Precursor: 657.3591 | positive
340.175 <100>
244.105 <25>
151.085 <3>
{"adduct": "[2M+Na]+", "formula": "C16H23N5O2", "smiles": "CCc1nc(C2CCCN2C(=O)CCn2nc(C)cc2C)no1", "instrument": "Bruker timsTOF Pro 2", "collision_energy": "stepped 20/40/60 eV", "ccs": "244.6"}
